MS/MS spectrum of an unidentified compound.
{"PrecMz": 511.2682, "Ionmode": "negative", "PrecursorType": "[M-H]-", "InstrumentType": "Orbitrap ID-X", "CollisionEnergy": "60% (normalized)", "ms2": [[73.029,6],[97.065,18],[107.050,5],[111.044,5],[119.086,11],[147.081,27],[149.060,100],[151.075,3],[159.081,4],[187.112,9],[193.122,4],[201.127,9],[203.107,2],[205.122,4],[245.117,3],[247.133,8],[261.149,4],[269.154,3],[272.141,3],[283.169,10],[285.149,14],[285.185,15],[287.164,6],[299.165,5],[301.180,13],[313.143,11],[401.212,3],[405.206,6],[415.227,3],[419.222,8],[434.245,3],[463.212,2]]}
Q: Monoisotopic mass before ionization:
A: 512.2774
Q: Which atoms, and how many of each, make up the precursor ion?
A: C30H39O7-
Q: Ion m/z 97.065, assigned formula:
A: C6H9O-
Q: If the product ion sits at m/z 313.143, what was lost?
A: C11H18O3
Q: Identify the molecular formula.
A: C30H40O7
Q: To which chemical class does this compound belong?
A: Lipids and lipid-like molecules > Prenol lipids
Q: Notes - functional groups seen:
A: carboxylic acid, ketone, alcohol, steroid-type tetracycle
Q: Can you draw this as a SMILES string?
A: C(C(=O)CC(C)C(=O)O)=C(C)C1CC(=O)C2(C)C3=C(C(=O)CC12C)C1(C)CCC(=O)C(C)(C)C1CC3O
Q: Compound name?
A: Ganoderenic Acid D
Q: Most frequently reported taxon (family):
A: Ganodermataceae
